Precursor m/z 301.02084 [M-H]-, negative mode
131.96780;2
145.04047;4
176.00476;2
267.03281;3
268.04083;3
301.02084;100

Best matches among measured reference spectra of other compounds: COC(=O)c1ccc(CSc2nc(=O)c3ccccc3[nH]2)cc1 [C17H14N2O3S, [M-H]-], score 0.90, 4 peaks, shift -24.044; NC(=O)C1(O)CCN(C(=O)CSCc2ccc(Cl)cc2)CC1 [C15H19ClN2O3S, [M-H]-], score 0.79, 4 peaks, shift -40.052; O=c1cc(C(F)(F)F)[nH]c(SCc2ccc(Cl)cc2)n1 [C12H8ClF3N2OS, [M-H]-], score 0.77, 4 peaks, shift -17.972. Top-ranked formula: C15H11ClN2OS. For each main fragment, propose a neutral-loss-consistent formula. 145.04047 C8H5N2O-. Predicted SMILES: O=c1nc(SCc2cccc(Cl)c2)[nH]c2ccccc12. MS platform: Orbitrap ID-X. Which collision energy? NCE 20%.
